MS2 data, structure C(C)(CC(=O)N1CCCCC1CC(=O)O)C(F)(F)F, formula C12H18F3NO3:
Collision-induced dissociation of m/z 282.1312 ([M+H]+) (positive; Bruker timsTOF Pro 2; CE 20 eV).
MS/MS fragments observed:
84.0812: 25% "C5H10N+"
139.0370: 4% "C5H6F3O+"
144.1026: 29% "C7H14NO2+"
222.1106: 100% "C10H15F3NO+"
264.1208: 38% "C12H17F3NO2+"
282.1311: 16% "C12H19F3NO3+"
Collision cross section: 153.9
